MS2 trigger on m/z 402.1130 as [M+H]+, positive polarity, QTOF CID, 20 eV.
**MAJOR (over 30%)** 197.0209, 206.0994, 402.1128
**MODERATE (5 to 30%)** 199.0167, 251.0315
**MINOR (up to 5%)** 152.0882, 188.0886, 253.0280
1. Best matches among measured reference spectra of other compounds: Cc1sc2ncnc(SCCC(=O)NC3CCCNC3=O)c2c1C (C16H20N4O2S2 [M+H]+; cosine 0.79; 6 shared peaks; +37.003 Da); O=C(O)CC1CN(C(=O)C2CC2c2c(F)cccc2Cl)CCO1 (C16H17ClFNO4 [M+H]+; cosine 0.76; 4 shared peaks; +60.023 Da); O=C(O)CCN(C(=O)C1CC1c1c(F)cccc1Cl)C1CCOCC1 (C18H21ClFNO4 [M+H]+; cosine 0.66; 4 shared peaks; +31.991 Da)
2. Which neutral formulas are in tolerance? C16H20FN3O6S (+0.1 ppm), C17H21F2N3O2S2 (+3.5 ppm), C14H17F2N7O3S (-6.1 ppm); 170 CHNOPSFCl formulas within 10 ppm
3. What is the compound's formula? C17H21F2N3O2S2
4. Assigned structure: Cc1sc2ncnc(SCCC(=O)N3CCC(F)(F)C(CO)C3)c2c1C
